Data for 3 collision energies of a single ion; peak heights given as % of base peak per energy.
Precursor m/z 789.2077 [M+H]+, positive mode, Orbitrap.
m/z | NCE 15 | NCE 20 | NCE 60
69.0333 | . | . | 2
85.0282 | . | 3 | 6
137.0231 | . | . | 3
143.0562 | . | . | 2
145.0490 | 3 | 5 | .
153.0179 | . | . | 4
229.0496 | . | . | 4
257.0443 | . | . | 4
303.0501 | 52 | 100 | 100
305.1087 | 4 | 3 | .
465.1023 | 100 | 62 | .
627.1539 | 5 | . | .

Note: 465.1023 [C21H21O12+] is the top peak at low CE, replaced by 303.0501 [C15H11O7+] once the energy is high.
Question: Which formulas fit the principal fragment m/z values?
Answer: 465.1023 C21H21O12+; 303.0501 C15H11O7+
Question: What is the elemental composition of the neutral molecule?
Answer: C33H40O22
Question: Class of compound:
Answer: Phenylpropanoids and polyketides / Flavonoids
Question: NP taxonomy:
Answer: Shikimates and Phenylpropanoids; Flavonoids; Flavonols
Question: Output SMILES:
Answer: O=c1c(OC2OC(CO)C(O)C(O)C2O)c(-c2ccc(O)c(O)c2)oc2cc(OC3OC(COC4OC(CO)C(O)C(O)C4O)C(O)C(O)C3O)cc(O)c12
Question: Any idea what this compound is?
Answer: Quercetin 3-O-beta-D-glucose-7-O-beta-D-gentiobioside
